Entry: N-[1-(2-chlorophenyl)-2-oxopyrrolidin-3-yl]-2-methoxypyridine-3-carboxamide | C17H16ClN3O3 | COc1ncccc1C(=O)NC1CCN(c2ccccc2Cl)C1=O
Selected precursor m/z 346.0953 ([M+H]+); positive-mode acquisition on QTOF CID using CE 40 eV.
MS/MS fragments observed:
Peak: 78.034, Intensity: 11.7 | Peak: 80.049, Intensity: 6.0 | Peak: 106.029, Intensity: 3.7 | Peak: 108.045, Intensity: 3.3 | Peak: 136.040, Intensity: 100.0 | Peak: 194.037, Intensity: 5.0
CCS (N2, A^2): 176.7
